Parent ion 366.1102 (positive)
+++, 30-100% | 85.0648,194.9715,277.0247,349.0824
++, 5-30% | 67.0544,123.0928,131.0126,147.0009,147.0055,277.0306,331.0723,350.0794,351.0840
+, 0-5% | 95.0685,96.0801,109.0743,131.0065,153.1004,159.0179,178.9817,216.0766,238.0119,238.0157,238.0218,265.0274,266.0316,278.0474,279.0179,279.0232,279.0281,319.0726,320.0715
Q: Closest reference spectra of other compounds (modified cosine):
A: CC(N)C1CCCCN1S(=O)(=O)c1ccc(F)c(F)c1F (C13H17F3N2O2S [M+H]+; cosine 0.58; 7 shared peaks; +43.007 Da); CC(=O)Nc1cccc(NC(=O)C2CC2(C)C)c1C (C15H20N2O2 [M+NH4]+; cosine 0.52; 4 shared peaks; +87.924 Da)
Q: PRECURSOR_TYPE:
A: [M+NH4]+
Q: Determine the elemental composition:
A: C14H15F3N2O3S
Q: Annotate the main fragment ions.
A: 349.0824 C14H16F3N2O3S+, 331.0723 C14H14F3N2O2S+, 319.0726 C13H14F3N2O2S+, 109.0743 C6H9N2+, 96.0801 C6H10N+, 85.0648 C5H9O+, 67.0544 C5H7+
Q: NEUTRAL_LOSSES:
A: H3N (ammonia from the adduct) to 349.0824
Q: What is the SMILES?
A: N#CCCN(CC1CCOC1)S(=O)(=O)c1cc(F)c(F)cc1F
Q: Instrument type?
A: Bruker timsTOF Pro 2
Q: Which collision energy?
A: 20/40/60 eV combined
Q: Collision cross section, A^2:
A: 173.9
